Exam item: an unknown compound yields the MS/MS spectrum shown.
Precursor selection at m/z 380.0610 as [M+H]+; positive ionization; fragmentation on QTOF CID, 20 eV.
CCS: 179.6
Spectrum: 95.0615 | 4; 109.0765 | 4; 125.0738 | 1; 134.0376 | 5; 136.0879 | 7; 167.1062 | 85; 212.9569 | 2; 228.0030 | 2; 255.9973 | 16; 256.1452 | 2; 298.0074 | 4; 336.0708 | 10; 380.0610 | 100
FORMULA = C16H18BrN3O3
GROUPS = carboxylic acid; tertiary amine; benzene ring; morpholine; pyrazole; aryl bromide
SMILES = C1C(c2cnn(C)c2)OCCN1C(C(=O)O)c1ccccc1Br
